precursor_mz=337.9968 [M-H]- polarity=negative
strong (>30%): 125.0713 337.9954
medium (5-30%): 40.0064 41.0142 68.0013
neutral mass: 339.0041
formula: C13H14BrN3OS
smiles: CC(C)CC(=O)Nc1nc(-c2ccc(Br)cc2)ns1
instrument: Orbitrap ID-X, MSn scans merged into one pseudo-MS2
collision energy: merged NCE 20/30/40/45/60
